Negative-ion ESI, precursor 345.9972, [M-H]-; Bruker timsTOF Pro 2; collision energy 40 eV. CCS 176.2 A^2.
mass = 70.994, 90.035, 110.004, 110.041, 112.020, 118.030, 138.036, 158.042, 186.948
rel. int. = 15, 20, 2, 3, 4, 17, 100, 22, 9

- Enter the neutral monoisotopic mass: 347.0040
- What's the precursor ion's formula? C13H8Cl2F2N3O2-
- For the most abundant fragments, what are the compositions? 186.948 C6HCl2N2O-; 158.042 C7H6F2NO-; 138.036 C7H5FNO-; 118.030 C7H4NO-; 90.035 C6H4N-
- Which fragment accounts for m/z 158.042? C7H6F2NO-
- Which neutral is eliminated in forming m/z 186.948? C7H7F2NO
- Suggest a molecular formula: C13H9Cl2F2N3O2
- how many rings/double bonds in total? 9
- Contained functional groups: amide, pyridine, aryl chloride
- Proposed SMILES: O=C(Nc1ncc(Cl)cc1Cl)c1oc(C2CC2)nc1C(F)F
